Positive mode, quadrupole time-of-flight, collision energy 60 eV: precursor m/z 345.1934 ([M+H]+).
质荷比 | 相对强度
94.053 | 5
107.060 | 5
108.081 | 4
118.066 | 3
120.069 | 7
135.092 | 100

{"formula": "C18H24N4O3", "fragments": "135.092 C8H11N2+, 120.069 C7H8N2+, 108.081 C7H10N+, 107.060 C6H7N2+, 94.053 C5H6N2+", "groups": "methoxy, urea, benzene ring, imidazole", "smiles": "COc1cccc(OCCNC(=O)NCc2cn3c(n2)CCCC3)c1"}
